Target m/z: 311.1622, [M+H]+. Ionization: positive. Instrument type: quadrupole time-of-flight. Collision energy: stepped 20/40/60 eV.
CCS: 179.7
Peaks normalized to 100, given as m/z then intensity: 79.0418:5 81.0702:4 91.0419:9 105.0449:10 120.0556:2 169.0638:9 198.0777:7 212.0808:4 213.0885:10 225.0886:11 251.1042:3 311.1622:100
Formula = C16H18N6O
Smiles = CC1COC(CNc2ccc3nnc(-c4ccncc4)n3n2)C1
